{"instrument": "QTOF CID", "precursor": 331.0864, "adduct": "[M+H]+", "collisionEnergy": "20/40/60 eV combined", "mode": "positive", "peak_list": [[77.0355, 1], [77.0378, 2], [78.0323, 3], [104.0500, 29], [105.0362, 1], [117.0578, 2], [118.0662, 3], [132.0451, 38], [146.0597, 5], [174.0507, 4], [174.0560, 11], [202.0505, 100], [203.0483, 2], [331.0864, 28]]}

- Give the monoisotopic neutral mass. 330.0787
- Which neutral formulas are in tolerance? C15H14N4O3S (+1.4 ppm), C12H18ClF3N2OS (+3.3 ppm), C21H15O2P (-5.6 ppm), C12H24ClO4PS (-9.2 ppm), C11H10N10OS (+9.5 ppm); 84 CHNOPSFCl formulas within 10 ppm
- Which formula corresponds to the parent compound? C15H14N4O3S
- Label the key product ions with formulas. 202.0505 C11H8NO3+; 174.0560 C10H8NO2+; 146.0597 C9H8NO+; 132.0451 C8H6NO+; 118.0662 C8H8N+; 104.0500 C7H6N+
- Mass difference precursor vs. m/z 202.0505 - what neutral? C4H7N3S
- Degrees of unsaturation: 11
- Structure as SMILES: O=C1CCC(=O)N1c1cccc(C(=O)Nc2nnc(CC)s2)c1
- Record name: 3-(2,5-dioxopyrrolidin-1-yl)-N-(5-ethyl-1,3,4-thiadiazol-2-yl)benzamide
